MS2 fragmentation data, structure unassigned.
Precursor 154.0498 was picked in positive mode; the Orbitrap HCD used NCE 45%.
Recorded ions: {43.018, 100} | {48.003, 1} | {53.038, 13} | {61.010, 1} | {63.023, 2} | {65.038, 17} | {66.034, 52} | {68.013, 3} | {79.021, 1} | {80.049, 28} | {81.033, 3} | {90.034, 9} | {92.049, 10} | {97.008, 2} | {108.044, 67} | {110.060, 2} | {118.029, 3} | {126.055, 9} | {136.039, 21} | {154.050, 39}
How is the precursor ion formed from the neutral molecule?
[M+H]+
Which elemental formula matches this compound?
C7H7NO3
Any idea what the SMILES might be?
Cc1cc(C(=O)O)cc(=O)[nH]1
